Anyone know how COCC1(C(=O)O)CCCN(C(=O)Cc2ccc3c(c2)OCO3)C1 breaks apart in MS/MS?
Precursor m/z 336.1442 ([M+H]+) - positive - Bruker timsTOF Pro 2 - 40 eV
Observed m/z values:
big peaks, > 30 % | 135.0444 [C8H7O2+], 96.0810 [C6H10N+], 124.0760 [C7H10NO+]
mid-size peaks, 5–30 % | 128.1073 [C7H14NO+], 156.1023 [C8H14NO2+], 174.1130 [C8H16NO3+]
small peaks, ≤ 5 % | 127.0752 [C7H11O2+], 164.1062 [C10H14NO+], 77.0389 [C6H5+], 79.0542 [C6H7+], 149.0595 [C9H9O2+]
